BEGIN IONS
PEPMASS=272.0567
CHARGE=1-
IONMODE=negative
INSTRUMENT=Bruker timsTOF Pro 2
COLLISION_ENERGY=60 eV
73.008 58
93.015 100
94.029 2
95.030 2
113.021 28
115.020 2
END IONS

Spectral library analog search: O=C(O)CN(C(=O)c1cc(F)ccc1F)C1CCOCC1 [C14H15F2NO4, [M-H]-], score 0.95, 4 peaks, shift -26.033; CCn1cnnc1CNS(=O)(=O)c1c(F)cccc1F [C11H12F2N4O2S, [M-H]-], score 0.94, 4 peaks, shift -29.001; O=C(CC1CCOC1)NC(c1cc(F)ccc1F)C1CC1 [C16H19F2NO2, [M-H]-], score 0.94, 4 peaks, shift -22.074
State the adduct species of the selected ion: [M-H]-
Which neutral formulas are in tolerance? C12H13F2NO2S (+1.7 ppm), C15H15NS2 (-2.3 ppm), C9H14F3NO3S (-2.5 ppm); 28 CHNOPSFCl formulas within 10 ppm
Give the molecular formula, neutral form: C12H13F2NO2S
Label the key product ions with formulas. 113.021 C6H3F2-; 93.015 C6H2F-; 73.008 C6H-
Deduced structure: O=C(NCC1(O)CCSC1)c1cccc(F)c1F
